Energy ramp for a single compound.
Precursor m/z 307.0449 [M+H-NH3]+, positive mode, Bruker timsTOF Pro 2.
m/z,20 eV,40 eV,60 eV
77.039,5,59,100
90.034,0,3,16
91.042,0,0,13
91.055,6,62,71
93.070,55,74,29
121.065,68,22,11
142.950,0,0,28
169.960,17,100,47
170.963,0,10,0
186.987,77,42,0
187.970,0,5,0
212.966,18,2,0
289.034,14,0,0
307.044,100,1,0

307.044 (C14H16BrN2O+) dominates at low energy and 77.039 (C6H5+) at high energy.
{"fragments": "289.034 C14H14BrN2+, 212.966 C7H6BrN2O+, 186.987 C6H8BrN2+, 169.960 C6H5BrN+, 121.065 C8H9O+, 93.070 C7H9+, 91.055 C7H7+, 91.042 C6H5N+", "formula": "C14H18BrN3O", "smiles": "NC1CC2CC(C(=O)NCc3ccc(Br)cn3)CC12"}
